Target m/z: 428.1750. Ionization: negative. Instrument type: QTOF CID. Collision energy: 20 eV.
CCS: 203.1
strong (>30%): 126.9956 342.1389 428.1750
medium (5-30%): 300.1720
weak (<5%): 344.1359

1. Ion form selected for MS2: [M-H]-
2. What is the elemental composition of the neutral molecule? C23H28ClN3O3
3. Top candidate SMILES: CC(C)(Oc1ccc(Cl)cc1)C(=O)NC1CCN(CC(=O)Nc2ccccc2)CC1
